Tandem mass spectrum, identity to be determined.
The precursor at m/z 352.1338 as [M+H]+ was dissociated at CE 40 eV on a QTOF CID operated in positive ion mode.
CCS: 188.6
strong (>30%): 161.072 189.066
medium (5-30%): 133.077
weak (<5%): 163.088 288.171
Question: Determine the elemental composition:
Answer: C16H21N3O4S
Question: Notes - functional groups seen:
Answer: amide, sulfone, benzene ring
Question: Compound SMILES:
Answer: CN(C)c1nc2cc(C(=O)NCC3CCCS(=O)(=O)C3)ccc2o1
